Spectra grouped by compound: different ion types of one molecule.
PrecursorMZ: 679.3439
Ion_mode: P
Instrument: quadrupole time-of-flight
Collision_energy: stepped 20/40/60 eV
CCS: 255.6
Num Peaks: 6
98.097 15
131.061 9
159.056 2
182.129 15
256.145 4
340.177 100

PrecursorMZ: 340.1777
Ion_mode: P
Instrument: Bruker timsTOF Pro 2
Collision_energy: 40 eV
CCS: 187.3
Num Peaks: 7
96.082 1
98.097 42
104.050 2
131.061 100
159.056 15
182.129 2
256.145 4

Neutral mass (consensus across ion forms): 339.1683 from 679.3439 as [2M+H]+; 339.1704 from 340.1777 as [M+H]+
Formula	C18H21N5O2
Fragments	from the [M+H]+ precursor, 256.145 C15H18N3O+, 159.056 C9H7N2O+, 131.061 C8H7N2+, 98.097 C6H12N+
Smiles	Cc1nc(C2CCCCCN2C(=O)Cc2c[nH]c3ncccc23)no1
